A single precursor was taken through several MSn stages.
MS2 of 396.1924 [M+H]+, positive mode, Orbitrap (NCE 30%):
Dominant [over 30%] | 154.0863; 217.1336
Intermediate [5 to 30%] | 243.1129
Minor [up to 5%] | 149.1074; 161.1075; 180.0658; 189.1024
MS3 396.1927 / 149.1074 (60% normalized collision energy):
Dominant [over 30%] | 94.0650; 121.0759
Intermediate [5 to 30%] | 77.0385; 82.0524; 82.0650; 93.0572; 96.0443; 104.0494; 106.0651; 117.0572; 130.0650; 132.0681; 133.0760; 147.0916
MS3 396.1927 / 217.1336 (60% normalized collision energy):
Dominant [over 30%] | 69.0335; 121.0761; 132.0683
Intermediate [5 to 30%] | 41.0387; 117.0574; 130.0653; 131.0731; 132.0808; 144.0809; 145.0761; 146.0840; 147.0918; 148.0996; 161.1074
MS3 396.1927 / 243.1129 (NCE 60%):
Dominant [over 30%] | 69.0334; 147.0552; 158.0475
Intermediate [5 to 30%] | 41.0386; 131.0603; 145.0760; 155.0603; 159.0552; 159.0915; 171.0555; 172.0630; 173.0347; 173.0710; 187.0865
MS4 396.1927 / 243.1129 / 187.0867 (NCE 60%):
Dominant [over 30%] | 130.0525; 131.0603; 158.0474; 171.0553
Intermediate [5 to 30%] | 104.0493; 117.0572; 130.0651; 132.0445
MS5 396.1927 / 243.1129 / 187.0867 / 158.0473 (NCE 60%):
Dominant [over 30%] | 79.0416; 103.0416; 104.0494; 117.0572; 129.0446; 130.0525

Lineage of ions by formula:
C22H26N3O4+, minus C13H13NO4 gives C9H13N2+
C22H26N3O4+, minus C9H9NO3 gives C13H17N2O+
C22H26N3O4+, minus C8H11NO2 gives C14H15N2O2+, minus C3H4O gives C11H11N2O+, minus C2H5 gives C9H6N2O+
FORMULA	C22H25N3O4
SMILES	COc1cc(NC(=O)Nc2ccc3c(c2)CCCN3C(=O)C2CC2)cc(OC)c1
